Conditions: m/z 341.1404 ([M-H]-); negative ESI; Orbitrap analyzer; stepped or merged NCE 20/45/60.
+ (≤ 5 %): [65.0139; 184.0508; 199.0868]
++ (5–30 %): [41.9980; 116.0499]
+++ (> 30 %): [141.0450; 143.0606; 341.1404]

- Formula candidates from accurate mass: C13H28ClN2O4P (+0.5 ppm), C13H19F5N4O (-0.7 ppm), C21H18N4O (-1.1 ppm), C18H27FOS2 (-3.1 ppm), C10H20F2N6O5 (+4.0 ppm); 28 CHNOPSFCl formulas within 5 ppm
- Empirical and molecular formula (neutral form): C21H18N4O
- Can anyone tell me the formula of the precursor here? C21H17N4O-
- Major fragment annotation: 143.0606 C9H7N2-, 141.0450 C9H5N2-, 116.0499 C8H6N-, 41.9980 CNO-
- Any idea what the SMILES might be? Cc1ccc2nc(C)c(C(=O)NN=Cc3c[nH]c4ccccc34)cc2c1
